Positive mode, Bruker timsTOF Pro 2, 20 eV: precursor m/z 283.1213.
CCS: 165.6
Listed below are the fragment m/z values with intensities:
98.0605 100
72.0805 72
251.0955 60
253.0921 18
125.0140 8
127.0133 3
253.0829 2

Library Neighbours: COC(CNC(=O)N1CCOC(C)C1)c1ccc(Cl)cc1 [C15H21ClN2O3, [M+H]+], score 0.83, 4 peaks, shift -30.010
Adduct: [M+H]+
Candidate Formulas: C9H16F2N4O4 (+0.2 ppm), C14H19ClN2O2 (+1.8 ppm), C17H15FN2O (-10.0 ppm); 28 CHNOPSFCl formulas within 10 ppm
Formula: C14H19ClN2O2
Neutral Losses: CH4O (methanol) to 251.0955
Smiles: COC(CNC(=O)N(C)C1CC1)c1ccc(Cl)cc1
